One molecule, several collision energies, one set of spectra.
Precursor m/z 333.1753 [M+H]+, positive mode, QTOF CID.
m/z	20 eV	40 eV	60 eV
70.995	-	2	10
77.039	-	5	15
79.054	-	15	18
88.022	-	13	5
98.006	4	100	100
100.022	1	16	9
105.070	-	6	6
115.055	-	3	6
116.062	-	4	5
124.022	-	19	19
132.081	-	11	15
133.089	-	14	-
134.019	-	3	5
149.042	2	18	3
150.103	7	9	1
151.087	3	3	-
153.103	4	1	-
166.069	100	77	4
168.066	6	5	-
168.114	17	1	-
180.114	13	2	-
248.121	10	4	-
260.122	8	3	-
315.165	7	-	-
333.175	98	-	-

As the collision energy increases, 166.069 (C9H12NS+) gives way to 98.006 (C4H4NS+) as the dominant ion.
{"fragments": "180.114 C9H14N3O+; 168.114 C8H14N3O+; 166.069 C9H12NS+; 149.042 C9H9S+; 124.022 C6H6NS+; 100.022 C4H6NS+; 98.006 C4H4NS+", "formula": "C17H24N4OS", "smiles": "Cn1ccnc1C1OCCC1NCc1cnc(C2CCCC2)s1"}
